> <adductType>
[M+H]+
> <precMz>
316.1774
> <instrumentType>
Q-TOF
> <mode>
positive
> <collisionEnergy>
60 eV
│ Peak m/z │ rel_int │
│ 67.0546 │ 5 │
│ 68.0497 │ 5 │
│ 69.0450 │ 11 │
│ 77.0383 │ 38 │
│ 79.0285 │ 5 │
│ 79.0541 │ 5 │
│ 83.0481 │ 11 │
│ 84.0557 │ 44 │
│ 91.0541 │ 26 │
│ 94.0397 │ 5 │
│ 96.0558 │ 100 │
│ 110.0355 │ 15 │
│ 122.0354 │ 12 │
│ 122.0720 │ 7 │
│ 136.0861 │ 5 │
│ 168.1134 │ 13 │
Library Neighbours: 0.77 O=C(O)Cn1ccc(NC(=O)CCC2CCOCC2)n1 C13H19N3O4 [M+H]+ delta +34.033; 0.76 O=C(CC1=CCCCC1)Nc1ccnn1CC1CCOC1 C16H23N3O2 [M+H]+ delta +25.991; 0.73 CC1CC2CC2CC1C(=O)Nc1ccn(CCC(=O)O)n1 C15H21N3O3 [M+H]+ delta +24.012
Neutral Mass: 315.1695
Formula: C16H21N5O2
Fragments: 110.0355 C4H4N3O+; 96.0558 C4H6N3+; 91.0541 C7H7+; 84.0557 C3H6N3+; 77.0383 C6H5+
Name: 3-[3-(but-3-yn-1-yl)-3H-diazirin-3-yl]-N-{1-[(oxolan-3-yl)methyl]-1H-pyrazol-5-yl}propanamide
Smiles: C#CCCC1(CCC(=O)Nc2ccnn2CC2CCOC2)N=N1
